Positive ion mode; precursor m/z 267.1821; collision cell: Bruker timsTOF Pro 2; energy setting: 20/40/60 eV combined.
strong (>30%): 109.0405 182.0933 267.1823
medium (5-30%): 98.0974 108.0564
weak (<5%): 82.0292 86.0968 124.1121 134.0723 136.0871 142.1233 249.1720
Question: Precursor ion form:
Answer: [M+H]+
Question: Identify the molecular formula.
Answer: C13H22N4O2
Question: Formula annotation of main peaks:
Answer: 182.0933 C8H12N3O2+; 136.0871 C7H10N3+; 109.0405 C5H5N2O+; 108.0564 C5H6N3+; 98.0974 C6H12N+
Question: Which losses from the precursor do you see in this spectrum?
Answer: C5H11N (piperidine) to 182.0933
Question: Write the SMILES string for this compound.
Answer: Cn1cc(C(=O)NC(CO)CN2CCCCC2)cn1
